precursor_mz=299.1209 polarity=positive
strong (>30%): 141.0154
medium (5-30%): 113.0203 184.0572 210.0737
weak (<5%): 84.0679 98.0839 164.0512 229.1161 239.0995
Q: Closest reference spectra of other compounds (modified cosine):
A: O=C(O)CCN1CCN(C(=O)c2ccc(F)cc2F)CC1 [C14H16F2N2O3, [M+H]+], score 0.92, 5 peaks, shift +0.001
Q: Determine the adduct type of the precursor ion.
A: [M+H]+
Q: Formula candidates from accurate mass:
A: C15H20FO3P (+0.7 ppm), C14H16F2N2O3 (+2.4 ppm), C12H18F4N2S (+3.2 ppm); 37 CHNOPSFCl formulas within 10 ppm
Q: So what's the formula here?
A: C14H16F2N2O3
Q: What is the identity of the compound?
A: 1-[4-(3,5-difluorobenzoyl)piperazin-1-yl]-2-methoxyethan-1-one
Q: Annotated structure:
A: COCC(=O)N1CCN(C(=O)c2cc(F)cc(F)c2)CC1
Q: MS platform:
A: Bruker timsTOF Pro 2
Q: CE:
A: 40 eV
Q: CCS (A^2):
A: 169.2
